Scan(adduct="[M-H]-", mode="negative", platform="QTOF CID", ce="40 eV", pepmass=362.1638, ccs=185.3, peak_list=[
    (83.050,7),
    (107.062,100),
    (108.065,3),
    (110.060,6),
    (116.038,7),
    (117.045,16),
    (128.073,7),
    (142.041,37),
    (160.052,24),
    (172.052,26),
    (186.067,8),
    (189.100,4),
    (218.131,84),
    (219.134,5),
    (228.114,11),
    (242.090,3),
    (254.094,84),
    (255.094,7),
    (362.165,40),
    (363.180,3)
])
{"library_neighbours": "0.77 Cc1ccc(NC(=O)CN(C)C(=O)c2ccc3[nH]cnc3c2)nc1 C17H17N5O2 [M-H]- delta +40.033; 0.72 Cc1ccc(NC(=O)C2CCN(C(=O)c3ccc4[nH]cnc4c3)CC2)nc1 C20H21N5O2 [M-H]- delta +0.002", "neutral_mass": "363.1695", "candidate_formulas": "C16H30Cl2F3N (+0.9 ppm), C14H23F2N5O4 (-2.0 ppm), C20H21N5O2 (+4.3 ppm); 54 CHNOPSFCl formulas within 10 ppm", "formula": "C20H21N5O2", "smiles": "Cc1ccc(NC(=O)C2CCCN(C(=O)c3ccc4[nH]cnc4c3)C2)nc1", "name": "1-(1H-1,3-benzodiazole-5-carbonyl)-N-(5-methylpyridin-2-yl)piperidine-3-carboxamide"}
